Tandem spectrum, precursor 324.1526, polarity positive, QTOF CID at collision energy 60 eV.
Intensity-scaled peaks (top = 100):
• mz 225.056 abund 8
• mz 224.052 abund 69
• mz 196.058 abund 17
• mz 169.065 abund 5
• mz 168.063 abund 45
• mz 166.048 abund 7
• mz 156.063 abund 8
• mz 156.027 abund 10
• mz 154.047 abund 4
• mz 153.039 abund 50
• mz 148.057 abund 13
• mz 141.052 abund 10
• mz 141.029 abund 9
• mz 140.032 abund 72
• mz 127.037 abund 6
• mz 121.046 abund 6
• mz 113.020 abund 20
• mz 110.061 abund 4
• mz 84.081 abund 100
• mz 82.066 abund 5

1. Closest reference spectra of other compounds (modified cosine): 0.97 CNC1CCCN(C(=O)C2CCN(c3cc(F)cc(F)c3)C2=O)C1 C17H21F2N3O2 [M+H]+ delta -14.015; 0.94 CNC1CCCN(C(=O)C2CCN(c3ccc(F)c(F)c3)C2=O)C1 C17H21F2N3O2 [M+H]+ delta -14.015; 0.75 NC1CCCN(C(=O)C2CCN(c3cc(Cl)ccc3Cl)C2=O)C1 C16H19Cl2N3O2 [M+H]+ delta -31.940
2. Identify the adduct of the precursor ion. [M+H]+
3. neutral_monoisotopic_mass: 323.1445
4. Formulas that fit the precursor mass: C11H17N9O3 (-0.3 ppm), C16H19F2N3O2 (+2.4 ppm), C15H24ClF2NO2 (-3.2 ppm); 33 CHNOPSFCl formulas within 10 ppm
5. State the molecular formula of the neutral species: C16H19F2N3O2
6. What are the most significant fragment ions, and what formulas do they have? 224.052 C11H8F2NO2+; 140.032 C7H4F2N+; 84.081 C5H10N+
7. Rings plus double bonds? 8
8. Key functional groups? amide; lactam; primary amine; benzene ring; piperidine; aryl fluoride
9. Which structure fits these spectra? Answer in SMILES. NC1CCCN(C(=O)C2CCN(c3cc(F)cc(F)c3)C2=O)C1
